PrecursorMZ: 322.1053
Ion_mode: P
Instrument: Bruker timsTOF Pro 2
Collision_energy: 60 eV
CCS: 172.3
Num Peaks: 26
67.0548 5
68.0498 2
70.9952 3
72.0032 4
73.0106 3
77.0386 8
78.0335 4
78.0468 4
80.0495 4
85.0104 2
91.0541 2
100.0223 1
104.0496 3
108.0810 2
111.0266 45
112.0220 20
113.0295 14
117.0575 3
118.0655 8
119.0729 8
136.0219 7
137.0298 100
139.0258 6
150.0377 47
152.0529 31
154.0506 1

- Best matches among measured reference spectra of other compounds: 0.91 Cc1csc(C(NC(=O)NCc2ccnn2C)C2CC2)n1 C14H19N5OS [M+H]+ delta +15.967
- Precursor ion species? [M+H]+
- What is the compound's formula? C15H19N3OS2
- Annotated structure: Cc1csc(C(NC(=O)NCc2sccc2C)C2CC2)n1
